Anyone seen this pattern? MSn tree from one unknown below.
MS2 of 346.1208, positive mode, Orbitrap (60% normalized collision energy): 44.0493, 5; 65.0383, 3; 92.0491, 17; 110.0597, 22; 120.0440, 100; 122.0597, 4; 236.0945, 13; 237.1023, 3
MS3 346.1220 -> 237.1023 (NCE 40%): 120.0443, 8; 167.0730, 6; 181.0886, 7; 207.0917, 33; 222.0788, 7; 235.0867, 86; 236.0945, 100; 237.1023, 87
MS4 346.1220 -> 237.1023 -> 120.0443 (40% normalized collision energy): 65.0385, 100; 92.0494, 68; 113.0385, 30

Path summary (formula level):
C17H20N3O3S+ -(C2H7NO2S)-> C15H13N2O+ -(C8H7N)-> C7H6NO+
1. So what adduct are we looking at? [M+H]+
2. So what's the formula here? C17H19N3O3S
3. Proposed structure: Cc1ccc(C(=O)N2CCc3ccc(S(=O)(=O)N(C)C)cc32)cn1
4. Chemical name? N,N-dimethyl-1-(6-methylpyridine-3-carbonyl)-2,3-dihydro-1H-indole-6-sulfonamide
